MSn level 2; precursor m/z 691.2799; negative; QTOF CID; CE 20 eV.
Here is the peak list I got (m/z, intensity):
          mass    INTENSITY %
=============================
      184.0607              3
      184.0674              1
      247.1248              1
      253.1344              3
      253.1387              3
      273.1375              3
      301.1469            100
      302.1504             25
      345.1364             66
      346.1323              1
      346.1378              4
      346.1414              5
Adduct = [2M-H]-
Neutral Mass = 346.1441
Formula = C17H19FN4O3
Fragments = 345.1364 C17H18FN4O3-; 301.1469 C16H18FN4O-
Name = 1-({[cyclopentyl(2-fluorophenyl)methyl]carbamoyl}methyl)-1H-1,2,3-triazole-4-carboxylic acid
Smiles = O=C(Cn1cc(C(=O)O)nn1)NC(c1ccccc1F)C1CCCC1
